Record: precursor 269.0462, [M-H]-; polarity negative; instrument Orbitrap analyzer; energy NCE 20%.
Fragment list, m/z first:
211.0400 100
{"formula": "C15H10O5", "fragments": "211.0400 C13H7O3-", "smiles": "O=C(O)COc1ccc2c(=O)c3ccccc3oc2c1"}
